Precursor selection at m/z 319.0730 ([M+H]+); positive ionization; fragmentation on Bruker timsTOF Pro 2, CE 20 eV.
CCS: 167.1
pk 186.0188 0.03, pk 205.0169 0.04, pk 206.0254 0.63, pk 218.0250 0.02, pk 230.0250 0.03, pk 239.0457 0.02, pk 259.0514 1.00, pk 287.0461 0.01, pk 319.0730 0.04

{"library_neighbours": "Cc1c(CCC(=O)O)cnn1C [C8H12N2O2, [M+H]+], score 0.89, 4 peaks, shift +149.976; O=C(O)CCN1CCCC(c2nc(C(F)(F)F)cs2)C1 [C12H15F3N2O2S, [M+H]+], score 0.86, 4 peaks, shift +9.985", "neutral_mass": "318.0650", "formula": "C13H13F3N2O2S", "smiles": "COCC(=O)Nc1cc(C(F)(F)F)ccc1SCCC#N"}
